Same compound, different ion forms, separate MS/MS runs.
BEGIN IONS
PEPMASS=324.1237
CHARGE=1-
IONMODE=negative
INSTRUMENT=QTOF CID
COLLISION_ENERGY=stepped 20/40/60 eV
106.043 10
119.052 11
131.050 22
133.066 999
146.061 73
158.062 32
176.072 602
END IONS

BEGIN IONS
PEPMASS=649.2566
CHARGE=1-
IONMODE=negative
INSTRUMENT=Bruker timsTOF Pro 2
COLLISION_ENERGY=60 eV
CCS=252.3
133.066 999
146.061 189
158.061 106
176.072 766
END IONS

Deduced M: 325.1310 from 324.1237 as [M-H]-, 325.1319 from 649.2566 as [2M-H]-.
Formula	C19H19NO4
Fragments	from the [2M-H]- precursor, 176.072 C10H10NO2-; 158.061 C10H8NO-; 146.061 C9H8NO-; 133.066 C9H9O-
Smiles	O=C(NCC(C(=O)O)c1ccccc1)C1COc2ccccc2C1
